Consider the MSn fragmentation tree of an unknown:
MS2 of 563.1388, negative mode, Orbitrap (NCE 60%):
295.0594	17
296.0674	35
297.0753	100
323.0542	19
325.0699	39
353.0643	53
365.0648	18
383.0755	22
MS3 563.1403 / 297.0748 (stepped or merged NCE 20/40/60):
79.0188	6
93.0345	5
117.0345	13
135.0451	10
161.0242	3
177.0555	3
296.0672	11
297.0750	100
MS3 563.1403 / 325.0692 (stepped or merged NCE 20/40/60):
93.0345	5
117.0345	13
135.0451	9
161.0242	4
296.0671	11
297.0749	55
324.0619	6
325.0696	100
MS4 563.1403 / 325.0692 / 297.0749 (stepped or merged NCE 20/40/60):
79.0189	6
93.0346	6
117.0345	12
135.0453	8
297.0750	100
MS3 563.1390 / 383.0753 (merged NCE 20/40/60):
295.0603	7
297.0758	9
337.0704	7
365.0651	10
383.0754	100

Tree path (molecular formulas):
C26H27O14-, minus C9H14O9 gives C17H13O5-
C26H27O14-, minus C8H14O8 gives C18H13O6-, minus CO gives C17H13O5-
C26H27O14-, minus C6H12O6 gives C20H15O8-
Selected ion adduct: [M-H]-
What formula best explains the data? C26H28O14
Resolved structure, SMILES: O=c1cc(-c2ccc(O)cc2)oc2c(C3OC(CO)C(O)C(O)C3O)c(O)c(C3OCC(O)C(O)C3O)c(O)c12
State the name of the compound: Corymboside
Reported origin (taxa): Passiflora incarnata, Vicia faba, Vitex polygama, Trigonella foenum-graecum and 36 more
